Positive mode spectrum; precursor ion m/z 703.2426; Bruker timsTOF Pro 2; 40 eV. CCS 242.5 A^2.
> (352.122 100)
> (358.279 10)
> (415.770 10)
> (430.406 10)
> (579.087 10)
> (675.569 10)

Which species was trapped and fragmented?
[2M+H]+
What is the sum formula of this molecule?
C15H18FN5O2S
Sum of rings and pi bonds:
9
